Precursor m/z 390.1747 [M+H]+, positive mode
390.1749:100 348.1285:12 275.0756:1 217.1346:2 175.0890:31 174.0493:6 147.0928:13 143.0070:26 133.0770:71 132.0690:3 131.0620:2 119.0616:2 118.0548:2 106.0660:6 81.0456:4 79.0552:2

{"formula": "C21H25ClFN3O", "precursor_ion": "C21H26ClFN3O+", "fragments": "348.1285 C18H20ClFN3O+, 174.0493 C8H10ClFN+, 143.0070 C7H5ClF+", "smiles": "CC(C)n1nccc1C12CCC(C1)C2C(=O)N(C)Cc1ccc(F)cc1Cl", "instrument": "Bruker timsTOF Pro 2", "collision_energy": "stepped 20/40/60 eV", "ccs": "191.2"}
